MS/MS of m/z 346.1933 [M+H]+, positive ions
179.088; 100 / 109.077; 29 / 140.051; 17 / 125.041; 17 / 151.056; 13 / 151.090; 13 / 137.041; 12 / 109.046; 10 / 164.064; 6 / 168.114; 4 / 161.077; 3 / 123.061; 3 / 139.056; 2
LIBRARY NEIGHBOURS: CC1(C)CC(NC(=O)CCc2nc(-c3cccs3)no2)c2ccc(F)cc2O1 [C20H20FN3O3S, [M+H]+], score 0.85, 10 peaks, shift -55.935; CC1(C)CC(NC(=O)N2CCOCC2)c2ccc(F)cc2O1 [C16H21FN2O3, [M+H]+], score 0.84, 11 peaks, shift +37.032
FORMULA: C19H24FN3O2
FRAGMENTS: 179.088 C11H12FO+; 161.077 C11H10F+; 151.056 C9H8FO+; 140.051 C7H7FNO+; 137.041 C8H6FO+; 125.041 C7H6FO+; 123.061 C8H8F+; 109.046 C7H6F+
DIAGNOSTIC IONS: 109.046 = fluorobenzyl
SMILES: n1cc(CCC(=O)NC2CC(C)(C)Oc3cc(F)ccc32)c(C)n1C
INSTRUMENT: Bruker timsTOF Pro 2
COLLISION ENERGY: 40 eV
CCS: 181.4
